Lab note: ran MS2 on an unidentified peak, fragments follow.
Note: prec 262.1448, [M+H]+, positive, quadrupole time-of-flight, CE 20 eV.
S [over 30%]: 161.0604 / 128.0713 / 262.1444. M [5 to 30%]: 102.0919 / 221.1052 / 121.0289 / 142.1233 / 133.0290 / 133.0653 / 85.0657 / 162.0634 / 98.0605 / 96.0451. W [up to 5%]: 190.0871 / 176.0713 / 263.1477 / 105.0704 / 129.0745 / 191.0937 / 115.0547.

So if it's [M+H]+, the molecule itself is 262.1448 - 1.0073 = 261.1375 Da.
Even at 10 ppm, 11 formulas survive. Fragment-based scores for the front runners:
C15H19NO3 +3.9 ppm, 91%
C9H20N5O2P +7.9 ppm, 72%
C8H16FN7O2 +9.9 ppm, 77%
On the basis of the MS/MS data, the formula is C15H19NO3 (+3.9 ppm; 7 rings and double bonds).
My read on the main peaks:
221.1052 C12H15NO3+, loss of C3H5
161.0604 C10H9O2+, loss of C5H11NO
128.0713 C6H10NO2+, loss of C9H10O
121.0289 C7H5O2+, loss of C8H15NO
102.0919 C5H12NO+, loss of C10H8O2
Parts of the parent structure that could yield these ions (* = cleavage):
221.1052 *Oc1ccccc1C(=O)N1CC(COC)C1
161.0604 *C(=O)c1ccccc1OCC=C
128.0713 *C(=O)N1CC(COC)C1
121.0289 *Oc1ccccc1C(*)=O
With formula C15H19NO3, the structure that explains the spectrum is C=CCOc1ccccc1C(=O)N1CC(COC)C1.
